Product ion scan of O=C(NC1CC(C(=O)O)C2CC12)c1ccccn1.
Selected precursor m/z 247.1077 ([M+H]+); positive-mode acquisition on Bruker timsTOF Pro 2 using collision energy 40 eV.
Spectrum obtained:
67.054 3
77.039 51
78.034 86
79.054 100
81.070 13
83.050 3
97.065 9
105.045 4
106.029 37
107.049 4
123.056 9
Collision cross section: 153.4
